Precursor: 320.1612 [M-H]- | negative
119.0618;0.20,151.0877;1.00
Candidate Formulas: C16H23N3O4 (-1.2 ppm), C9H23N9O2S (-3.3 ppm), C14H22F3N3O2 (+6.4 ppm), C15H28ClNO4 (-6.9 ppm); 27 CHNOPSFCl formulas within 10 ppm
Formula: C16H23N3O4
Fragments: 151.0877 C8H11N2O-, 119.0618 C7H7N2-
Smiles: COCCc1ccnc(NC(=O)CN2CCCCC(O)C2=O)c1
Instrument: Bruker timsTOF Pro 2
Collision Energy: 40 eV
Ccs: 184.2
